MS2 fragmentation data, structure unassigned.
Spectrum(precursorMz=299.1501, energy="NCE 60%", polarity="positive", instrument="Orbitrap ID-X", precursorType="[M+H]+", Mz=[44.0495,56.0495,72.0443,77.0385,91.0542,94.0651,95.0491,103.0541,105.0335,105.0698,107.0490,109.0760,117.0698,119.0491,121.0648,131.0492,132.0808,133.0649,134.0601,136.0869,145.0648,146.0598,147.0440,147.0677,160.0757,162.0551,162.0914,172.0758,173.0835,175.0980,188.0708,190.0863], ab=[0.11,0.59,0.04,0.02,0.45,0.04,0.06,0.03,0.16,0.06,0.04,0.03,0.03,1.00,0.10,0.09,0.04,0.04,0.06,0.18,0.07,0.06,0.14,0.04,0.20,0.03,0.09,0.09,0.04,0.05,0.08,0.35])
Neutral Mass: 298.1430
Precursor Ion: C16H19N4O2+
Fragments: 190.0863 C11H12NO2+, 160.0757 C10H10NO+, 119.0491 C8H7O+, 91.0542 C7H7+, 56.0495 C3H6N+
Diagnostic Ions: 91.0542 = benzyl/tropylium
Formula: C16H18N4O2
Rdbe: 10
Groups: lactam; aniline nitrogen; benzene ring; pyrimidine
Name: 4-{2-[(5-methylpyrimidin-2-yl)amino]ethyl}-2,3,4,5-tetrahydro-1,4-benzoxazepin-3-one
Smiles: Cc1cnc(NCCN2Cc3ccccc3OCC2=O)nc1
